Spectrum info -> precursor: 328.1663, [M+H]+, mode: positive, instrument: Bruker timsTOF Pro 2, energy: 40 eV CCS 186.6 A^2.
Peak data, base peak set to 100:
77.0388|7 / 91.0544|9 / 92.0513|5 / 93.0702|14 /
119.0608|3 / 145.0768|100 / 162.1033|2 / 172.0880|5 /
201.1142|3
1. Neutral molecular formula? C18H21N3O3
2. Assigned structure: CC(NC(=O)C1CC2(CC(C(=O)O)C2)C1)c1nc2ccccc2[nH]1
